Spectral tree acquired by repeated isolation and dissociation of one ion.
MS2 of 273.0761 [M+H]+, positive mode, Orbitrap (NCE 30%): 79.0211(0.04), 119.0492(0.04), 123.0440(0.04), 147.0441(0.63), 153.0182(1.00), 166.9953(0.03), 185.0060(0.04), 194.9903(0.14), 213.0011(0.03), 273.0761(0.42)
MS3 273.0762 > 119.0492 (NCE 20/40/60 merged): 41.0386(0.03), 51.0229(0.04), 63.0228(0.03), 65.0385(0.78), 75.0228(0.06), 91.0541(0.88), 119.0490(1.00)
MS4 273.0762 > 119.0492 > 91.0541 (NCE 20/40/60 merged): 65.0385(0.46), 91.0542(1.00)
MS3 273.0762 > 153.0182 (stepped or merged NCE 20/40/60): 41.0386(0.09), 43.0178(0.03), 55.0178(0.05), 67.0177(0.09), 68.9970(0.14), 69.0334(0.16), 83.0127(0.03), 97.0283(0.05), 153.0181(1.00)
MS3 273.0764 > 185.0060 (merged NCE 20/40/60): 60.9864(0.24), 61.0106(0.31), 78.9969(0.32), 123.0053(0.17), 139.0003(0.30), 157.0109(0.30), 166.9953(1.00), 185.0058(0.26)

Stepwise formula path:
C15H13O5+ -(C7H6O4)-> C8H7O+ -(CO)-> C7H7+
C15H13O5+ -(C8H8O)-> C7H5O4+
Molecular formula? C15H12O5. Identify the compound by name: naringenin chalcone. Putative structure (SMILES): C(=O)(C=Cc1ccc(O)cc1)c1c(O)cc(O)cc1O. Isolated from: Streptomyces venezuelae, Salvia xalapensis and others.
